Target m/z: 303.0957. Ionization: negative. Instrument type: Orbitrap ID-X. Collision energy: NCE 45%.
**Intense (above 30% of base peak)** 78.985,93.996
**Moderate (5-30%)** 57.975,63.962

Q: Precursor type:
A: [M-H]-
Q: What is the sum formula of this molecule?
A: C11H20N4O2S2
Q: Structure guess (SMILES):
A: CC(C)c1nsc(CN2CCC(NS(C)(=O)=O)C2)n1
